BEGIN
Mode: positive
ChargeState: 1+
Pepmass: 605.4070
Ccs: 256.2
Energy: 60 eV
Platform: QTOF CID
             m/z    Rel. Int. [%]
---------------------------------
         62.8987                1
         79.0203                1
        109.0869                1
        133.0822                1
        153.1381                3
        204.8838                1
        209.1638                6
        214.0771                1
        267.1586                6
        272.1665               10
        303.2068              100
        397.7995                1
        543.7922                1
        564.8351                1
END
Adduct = [2M+H]+
Formula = C18H26N2O2
Smiles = CC(Oc1ccccc1)C(=O)NC1CC2CCCC(C1)N2C
